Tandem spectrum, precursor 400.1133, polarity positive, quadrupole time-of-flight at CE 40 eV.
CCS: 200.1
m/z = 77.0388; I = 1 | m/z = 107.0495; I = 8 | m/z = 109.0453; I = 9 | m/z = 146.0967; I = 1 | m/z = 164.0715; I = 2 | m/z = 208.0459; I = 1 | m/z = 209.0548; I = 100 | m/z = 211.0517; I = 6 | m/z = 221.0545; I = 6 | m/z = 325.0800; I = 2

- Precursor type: [M+H]+
- Which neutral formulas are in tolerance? C20H18FN3O3S (+1.8 ppm), C18H20F3N3S2 (+2.4 ppm), C12H22FN5O5S2 (+3.5 ppm), C15H21N5O4S2 (+6.3 ppm); 167 CHNOPSFCl formulas within 10 ppm
- Which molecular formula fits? C20H18FN3O3S
- Which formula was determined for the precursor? C20H19FN3O3S+
- Candidate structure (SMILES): c1cccc(OCC(=O)NCC(=O)Nc2ncc(Cc3ccccc3F)s2)c1
